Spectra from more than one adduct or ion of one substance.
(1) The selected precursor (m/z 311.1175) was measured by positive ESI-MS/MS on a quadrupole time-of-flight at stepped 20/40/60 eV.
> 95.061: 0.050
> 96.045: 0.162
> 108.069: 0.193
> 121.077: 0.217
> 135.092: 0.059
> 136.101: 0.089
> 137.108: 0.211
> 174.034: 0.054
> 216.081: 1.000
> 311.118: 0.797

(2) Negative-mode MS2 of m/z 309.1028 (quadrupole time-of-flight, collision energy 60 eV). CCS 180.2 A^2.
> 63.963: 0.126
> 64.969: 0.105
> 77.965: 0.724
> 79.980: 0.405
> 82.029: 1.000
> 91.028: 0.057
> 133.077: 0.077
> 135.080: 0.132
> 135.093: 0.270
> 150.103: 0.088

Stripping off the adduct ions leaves 310.1102 from 311.1175 as [M+H]+, 310.1101 from 309.1028 as [M-H]-.
Formula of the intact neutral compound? C13H18N4O3S
Which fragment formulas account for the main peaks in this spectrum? from the [M+H]+ precursor, 216.081 C8H14N3O2S+, 137.108 C8H13N2+, 121.077 C7H9N2+, 108.069 C6H8N2+, 96.045 C5H6NO+
Structure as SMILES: Cc1ncoc1CNS(=O)(=O)c1c2c(nn1C)CCCC2
